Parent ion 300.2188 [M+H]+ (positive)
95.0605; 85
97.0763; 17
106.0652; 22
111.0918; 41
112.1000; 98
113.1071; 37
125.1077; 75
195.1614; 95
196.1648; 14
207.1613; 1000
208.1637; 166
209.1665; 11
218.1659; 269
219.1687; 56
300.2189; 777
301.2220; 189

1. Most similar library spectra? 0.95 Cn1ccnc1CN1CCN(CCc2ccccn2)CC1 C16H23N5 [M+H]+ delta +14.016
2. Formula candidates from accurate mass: C17H25N5 (+1.8 ppm), C16H30ClN3 (-4.4 ppm), C16H29NO4 (+6.2 ppm); 6 CHNOPSFCl formulas within 10 ppm
3. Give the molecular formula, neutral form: C17H25N5
4. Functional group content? tertiary amine, pyridine, piperazine, imidazole
5. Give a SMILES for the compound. CC1CN(CCc2ccccn2)CCN1Cc1nccn1C
6. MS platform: Bruker timsTOF Pro 2
7. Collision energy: 20 eV
8. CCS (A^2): 170.3
